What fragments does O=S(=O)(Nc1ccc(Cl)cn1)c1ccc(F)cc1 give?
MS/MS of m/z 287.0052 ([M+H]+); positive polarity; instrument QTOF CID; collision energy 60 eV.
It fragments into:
mzs = [74.016, 75.023, 95.030, 101.003, 128.014, 186.059];
intensities = [50, 145, 356, 1000, 214, 113];
ion = ["C6H2+", "C6H3+", "C6H4F+", "", "", ""]
